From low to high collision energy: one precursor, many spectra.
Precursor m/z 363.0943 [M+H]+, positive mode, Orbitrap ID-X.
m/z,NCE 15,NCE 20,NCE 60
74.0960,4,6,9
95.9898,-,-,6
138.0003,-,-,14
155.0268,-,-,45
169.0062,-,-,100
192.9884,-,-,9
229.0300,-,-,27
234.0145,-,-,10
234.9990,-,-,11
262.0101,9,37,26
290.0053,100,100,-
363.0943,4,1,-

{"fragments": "290.0053 C12H8N3O2S2+; 262.0101 C11H8N3OS2+; 234.0145 C10H8N3S2+", "formula": "C16H18N4O2S2", "smiles": "C(=O)(Cn1nc(-c2cccs2)c2sc(C)nc2c1=O)N(CC)CC"}
